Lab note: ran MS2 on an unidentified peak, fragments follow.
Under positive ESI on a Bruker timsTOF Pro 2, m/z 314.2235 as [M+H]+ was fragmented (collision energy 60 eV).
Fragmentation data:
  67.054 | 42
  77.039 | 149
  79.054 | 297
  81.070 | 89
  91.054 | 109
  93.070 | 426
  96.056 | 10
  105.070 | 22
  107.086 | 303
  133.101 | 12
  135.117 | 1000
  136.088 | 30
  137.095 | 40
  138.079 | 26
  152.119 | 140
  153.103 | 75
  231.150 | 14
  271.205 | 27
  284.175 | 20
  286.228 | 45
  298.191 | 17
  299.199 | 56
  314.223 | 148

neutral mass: 313.2154
precursor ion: C19H28N3O+
fragments: 135.117 C10H15+, 107.086 C8H11+, 93.070 C7H9+
formula: C19H27N3O
rdbe: 8
groups: amide, pyrimidine
smiles: C1C2CC3CC1CC(C(=O)Nc1cnc(C(C)(C)C)nc1)(C3)C2
